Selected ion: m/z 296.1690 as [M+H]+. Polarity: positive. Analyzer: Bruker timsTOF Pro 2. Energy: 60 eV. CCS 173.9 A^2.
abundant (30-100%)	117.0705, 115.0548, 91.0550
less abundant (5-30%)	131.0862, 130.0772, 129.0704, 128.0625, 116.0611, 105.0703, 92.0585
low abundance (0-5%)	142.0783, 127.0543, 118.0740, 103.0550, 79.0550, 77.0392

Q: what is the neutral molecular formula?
C16H25NO2S
2D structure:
CCS(=O)(=O)CCNC1CC(c2ccccc2)C1(C)C
